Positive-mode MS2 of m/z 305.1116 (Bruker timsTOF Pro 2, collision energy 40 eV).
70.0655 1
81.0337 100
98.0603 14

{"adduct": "[M+H]+", "formula": "C13H15F3N2O3", "fragments": "98.0603 C5H8NO+, 81.0337 C5H5O+", "groups": "amide, lactam, furan, trifluoromethyl", "smiles": "CN1C(=O)CCC1C(=O)N(Cc1ccco1)CC(F)(F)F"}
